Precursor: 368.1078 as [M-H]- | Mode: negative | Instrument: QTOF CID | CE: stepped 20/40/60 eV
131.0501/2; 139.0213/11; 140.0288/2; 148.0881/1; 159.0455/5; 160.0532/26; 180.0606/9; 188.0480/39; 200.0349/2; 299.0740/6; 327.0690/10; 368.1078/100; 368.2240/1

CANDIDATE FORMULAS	C27H15NO (-0.8 ppm), C19H19N3O3S (+1.0 ppm), C14H22F3N3OS2 (-1.5 ppm), C13H21F2N3O5S (-5.2 ppm), C16H20F5NOS (-9.5 ppm); 103 CHNOPSFCl formulas within 10 ppm
FORMULA	C19H19N3O3S
SMILES	C=CCn1c(SCc2cc(=O)oc3c(C)c(O)ccc23)nnc1C1CC1
